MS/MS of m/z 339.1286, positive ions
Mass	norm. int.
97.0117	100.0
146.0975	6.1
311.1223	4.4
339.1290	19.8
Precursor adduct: [M+H]+
What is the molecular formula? C18H18N4OS
Annotated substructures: amide, benzene ring, thiophene
Structure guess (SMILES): O=C(c1cn(Cc2cccs2)nn1)N1CCCc2ccccc2C1
Instrument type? Bruker timsTOF Pro 2
Which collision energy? 20 eV
Collision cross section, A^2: 249.9
